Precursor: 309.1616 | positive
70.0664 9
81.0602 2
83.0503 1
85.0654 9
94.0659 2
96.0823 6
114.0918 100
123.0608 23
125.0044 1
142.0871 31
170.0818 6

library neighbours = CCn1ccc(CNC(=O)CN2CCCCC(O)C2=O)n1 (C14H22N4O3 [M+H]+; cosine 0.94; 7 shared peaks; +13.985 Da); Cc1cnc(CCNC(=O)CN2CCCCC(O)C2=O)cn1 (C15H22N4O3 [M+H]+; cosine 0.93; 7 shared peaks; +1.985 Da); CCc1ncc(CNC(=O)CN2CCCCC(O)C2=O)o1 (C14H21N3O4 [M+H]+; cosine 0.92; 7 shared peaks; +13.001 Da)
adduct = [M+H]+
formula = C16H21FN2O3
fragments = 142.0871 C7H12NO2+; 123.0608 C8H8F+; 114.0918 C6H12NO+; 85.0654 C5H9O+; 70.0664 C4H8N+
groups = amide, lactam, alcohol, benzene ring, aryl fluoride
smiles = Cc1cc(CNC(=O)CN2CCCCC(O)C2=O)ccc1F
instrument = Bruker timsTOF Pro 2
collision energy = 40 eV
ccs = 244.6
